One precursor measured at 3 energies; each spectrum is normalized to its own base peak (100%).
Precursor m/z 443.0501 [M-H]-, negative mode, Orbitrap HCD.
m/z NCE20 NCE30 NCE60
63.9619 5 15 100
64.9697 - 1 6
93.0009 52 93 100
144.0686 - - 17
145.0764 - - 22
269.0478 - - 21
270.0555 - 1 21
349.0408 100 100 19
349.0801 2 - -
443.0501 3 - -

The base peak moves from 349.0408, C16H14ClN2O3S-, at the lowest energy to 93.0009, C2H5O2S-, at the highest.
1. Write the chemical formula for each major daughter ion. 349.0408 C16H14ClN2O3S-; 145.0764 C9H9N2-; 144.0686 C9H8N2-; 93.0009 C2H5O2S-; 63.9619 O2S-
2. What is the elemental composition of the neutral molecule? C18H21ClN2O5S2
3. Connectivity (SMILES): CCS(=O)(=O)N1CCCc2cc(NS(=O)(=O)c3cc(Cl)ccc3OC)ccc21
